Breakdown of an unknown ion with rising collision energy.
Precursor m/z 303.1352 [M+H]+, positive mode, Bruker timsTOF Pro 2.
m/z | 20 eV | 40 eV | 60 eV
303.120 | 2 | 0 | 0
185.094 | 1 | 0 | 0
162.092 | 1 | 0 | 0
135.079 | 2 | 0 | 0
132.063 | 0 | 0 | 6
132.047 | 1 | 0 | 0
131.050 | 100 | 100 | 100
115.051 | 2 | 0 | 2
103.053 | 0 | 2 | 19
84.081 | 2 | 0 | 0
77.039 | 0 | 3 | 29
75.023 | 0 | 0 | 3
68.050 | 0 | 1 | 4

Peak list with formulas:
131.050 C9H7O+; 103.053 C8H7+; 77.039 C6H5+
Predicted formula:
C16H18N2O4
Molecular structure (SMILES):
CN(Cc1cc2ccccc2o1)C(=O)C1CCC(C(=O)O)N1
